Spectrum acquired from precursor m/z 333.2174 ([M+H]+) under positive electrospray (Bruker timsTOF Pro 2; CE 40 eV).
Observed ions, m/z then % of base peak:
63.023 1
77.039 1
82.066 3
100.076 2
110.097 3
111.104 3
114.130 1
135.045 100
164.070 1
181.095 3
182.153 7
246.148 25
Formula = C19H28N2O3
Smiles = O=C(O)c1cccc(CN2CCC(CCN3CCOCC3)CC2)c1
